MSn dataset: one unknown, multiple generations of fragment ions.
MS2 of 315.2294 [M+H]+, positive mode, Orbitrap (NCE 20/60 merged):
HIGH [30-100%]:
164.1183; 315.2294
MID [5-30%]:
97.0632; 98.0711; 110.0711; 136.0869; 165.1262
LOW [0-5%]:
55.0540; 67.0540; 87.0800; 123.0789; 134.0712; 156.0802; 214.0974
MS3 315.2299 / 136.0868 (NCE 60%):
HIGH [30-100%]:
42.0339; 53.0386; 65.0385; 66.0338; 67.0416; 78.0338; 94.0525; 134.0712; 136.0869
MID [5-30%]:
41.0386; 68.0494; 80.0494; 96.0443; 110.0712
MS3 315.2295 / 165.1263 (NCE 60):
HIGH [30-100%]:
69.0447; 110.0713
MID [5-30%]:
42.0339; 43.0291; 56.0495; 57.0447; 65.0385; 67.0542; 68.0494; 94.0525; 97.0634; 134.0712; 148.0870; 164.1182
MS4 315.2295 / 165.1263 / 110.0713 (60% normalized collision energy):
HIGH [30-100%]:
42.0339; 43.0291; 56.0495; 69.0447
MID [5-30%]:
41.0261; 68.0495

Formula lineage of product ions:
C17H27N6+, minus C10H17N3 gives C7H10N3+
C17H27N6+, minus C8H12N3 gives C9H15N3+, minus C4H7 gives C5H8N3+
formula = C17H26N6
smiles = CC(C)Cc1cc(N2CCC(Cc3nncn3C)CC2)ncn1
